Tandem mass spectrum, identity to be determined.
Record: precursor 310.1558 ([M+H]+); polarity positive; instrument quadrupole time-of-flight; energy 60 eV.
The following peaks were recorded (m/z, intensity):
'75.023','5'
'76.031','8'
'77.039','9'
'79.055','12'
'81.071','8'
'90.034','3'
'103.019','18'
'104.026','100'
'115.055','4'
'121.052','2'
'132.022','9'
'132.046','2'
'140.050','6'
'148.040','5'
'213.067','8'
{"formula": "C18H19N3O2", "smiles": "O=C(c1ccc(-c2nc(C3CC3)no2)cc1)N1CC2CCC1C2"}
